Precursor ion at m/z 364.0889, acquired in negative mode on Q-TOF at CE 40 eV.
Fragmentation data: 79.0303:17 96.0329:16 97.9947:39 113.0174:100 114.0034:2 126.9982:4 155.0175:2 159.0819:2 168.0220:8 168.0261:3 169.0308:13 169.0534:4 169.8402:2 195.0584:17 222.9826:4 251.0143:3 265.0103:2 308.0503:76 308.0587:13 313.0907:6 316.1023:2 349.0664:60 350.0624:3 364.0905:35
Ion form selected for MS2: [M-H]-. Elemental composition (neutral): C17H20ClN3O2S. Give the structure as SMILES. CNc1nc(C(=O)NCC2(c3cccc(Cl)c3)CCOCC2)cs1.
